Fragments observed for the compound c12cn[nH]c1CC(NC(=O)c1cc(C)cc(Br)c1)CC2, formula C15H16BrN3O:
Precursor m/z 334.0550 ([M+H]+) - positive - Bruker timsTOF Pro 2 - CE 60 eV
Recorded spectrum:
Product m/z = 77.039; 80.050; 81.045; 81.058; 94.066; 104.050; 121.076; 168.965
norm. int. = 158; 77; 88; 60; 360; 65; 1000; 69
ann = C6H5+; C5H6N+; C4H5N2+; C5H7N+; C6H8N+; C7H6N+; C7H9N2+; C7H6Br+
CCS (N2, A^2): 180.1
